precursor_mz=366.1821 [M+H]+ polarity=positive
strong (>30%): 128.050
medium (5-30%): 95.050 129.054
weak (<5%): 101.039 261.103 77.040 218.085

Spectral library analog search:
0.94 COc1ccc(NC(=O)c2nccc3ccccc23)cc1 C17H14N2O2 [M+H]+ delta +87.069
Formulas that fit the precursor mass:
C21H23N3O3 (+2.4 ppm), C13H24F5N3O3 (+2.9 ppm), C15H25F2N3O5 (-3.8 ppm), C12H26F3N3O6 (-7.0 ppm), C15H28FN3O4S (-9.9 ppm); 54 CHNOPSFCl formulas within 10 ppm
Which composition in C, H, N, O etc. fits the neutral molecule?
C21H23N3O3
Fragment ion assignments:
261.103 C17H13N2O+; 128.050 C9H6N+; 95.050 C6H7O+; 77.040 C6H5+
Fragment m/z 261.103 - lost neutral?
C4H11NO2
Putative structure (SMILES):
Cc1ccc(C(CNC(=O)c2ccc3ccccc3n2)N2CCOCC2)o1
Instrument:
Bruker timsTOF Pro 2
Energy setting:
60 eV
CCS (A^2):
189.8
